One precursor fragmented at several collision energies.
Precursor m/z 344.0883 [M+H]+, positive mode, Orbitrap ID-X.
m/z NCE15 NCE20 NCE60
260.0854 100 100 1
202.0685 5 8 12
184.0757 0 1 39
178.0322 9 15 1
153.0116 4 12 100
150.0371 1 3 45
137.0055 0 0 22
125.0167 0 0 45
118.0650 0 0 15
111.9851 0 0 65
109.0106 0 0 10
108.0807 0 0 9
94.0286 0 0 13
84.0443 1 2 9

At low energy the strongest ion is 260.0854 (C13H14N3OS+), but at high energy 153.0116 (C6H5N2OS+) outgrows it.
fragments: 260.0854 C13H14N3OS+; 184.0757 C12H10NO+; 178.0322 C9H8NOS+; 153.0116 C6H5N2OS+; 150.0371 C8H8NS+; 125.0167 C5H5N2S+; 118.0650 C8H8N+
formula: C17H17N3OS2
smiles: CC1=C(C(=O)Nc2ccccc2C)C(c2cccs2)NC(=S)N1
